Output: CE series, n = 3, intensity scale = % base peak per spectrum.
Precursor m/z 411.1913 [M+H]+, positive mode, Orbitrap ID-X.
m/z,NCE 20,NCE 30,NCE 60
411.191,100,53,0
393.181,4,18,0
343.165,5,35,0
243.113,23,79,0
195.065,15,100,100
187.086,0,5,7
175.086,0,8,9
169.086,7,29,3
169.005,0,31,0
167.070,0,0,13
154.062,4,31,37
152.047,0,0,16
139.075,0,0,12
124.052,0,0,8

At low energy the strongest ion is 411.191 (C23H27N2O5+), but at high energy 195.065 (C10H11O4+) outgrows it.
{"fragments": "393.181 C23H25N2O4+, 343.165 C19H23N2O4+, 243.113 C14H15N2O2+, 195.065 C10H11O4+, 169.086 C9H13O3+, 167.070 C9H11O3+, 154.062 C8H10O3+, 152.047 C8H8O3+", "formula": "C23H26N2O5", "smiles": "c1c(C(=O)Nc2ccc3c(c2)N(C(=O)C2CC2)CCC3)cc(OC)c(OC)c1OC"}
